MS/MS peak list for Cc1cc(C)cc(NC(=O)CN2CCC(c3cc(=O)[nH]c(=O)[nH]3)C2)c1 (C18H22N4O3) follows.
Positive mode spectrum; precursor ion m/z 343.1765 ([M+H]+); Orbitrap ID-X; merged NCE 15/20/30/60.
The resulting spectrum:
picco 194.092: 999
picco 343.176: 783
picco 151.050: 200
picco 82.065: 200
picco 113.034: 192
picco 44.050: 188
picco 283.144: 183
picco 106.065: 127
picco 134.060: 109
picco 122.060: 80
picco 165.066: 79
picco 151.086: 75
